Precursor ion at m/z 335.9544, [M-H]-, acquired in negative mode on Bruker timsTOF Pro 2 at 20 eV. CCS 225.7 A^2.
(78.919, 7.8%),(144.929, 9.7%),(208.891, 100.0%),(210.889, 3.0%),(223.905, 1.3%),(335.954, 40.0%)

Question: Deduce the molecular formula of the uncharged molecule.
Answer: C10H12BrNO5S
Question: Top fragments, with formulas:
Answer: 208.891 C4H2BrO3S-, 144.929 C4H2BrO-, 78.919 Br-
Question: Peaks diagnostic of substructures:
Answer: 78.919 = bromide
Question: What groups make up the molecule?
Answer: carboxylic acid, sulfonamide, pyrrolidine, furan, aryl bromide
Question: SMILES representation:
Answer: CC1(C(=O)O)CCCN1S(=O)(=O)c1ccc(Br)o1
